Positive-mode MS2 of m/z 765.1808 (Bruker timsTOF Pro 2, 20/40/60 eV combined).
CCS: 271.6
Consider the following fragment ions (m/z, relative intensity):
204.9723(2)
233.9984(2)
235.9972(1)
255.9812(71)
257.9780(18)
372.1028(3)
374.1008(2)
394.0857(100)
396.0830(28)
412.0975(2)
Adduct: [2M+Na]+
Formula: C17H22ClNO4S
Smiles: COc1ccc(Cl)c(S(=O)(=O)N2CC3(CCOCC3)C2C2CC2)c1
